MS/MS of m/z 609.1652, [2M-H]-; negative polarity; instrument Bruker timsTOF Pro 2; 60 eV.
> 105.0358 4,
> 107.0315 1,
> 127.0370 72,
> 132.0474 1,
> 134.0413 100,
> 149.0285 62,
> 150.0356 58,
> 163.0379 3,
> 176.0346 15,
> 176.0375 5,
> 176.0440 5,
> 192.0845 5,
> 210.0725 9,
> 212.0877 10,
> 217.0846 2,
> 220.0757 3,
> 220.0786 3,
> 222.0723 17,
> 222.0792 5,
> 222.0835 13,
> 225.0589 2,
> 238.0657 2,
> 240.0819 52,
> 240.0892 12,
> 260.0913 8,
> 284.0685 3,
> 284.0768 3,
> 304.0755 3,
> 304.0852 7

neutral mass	305.0863
formula	C16H13F2NO3
fragments	222.0723 C15H9FN-; 150.0356 C8H5FNO-; 149.0285 C8H4FNO-; 134.0413 C8H5FN-; 127.0370 C7H5F2-
groups	carboxylic acid; amide; benzene ring; aryl fluoride
smiles	C(NC(=O)Cc1ccc(F)cc1F)c1cccc(C(=O)O)c1
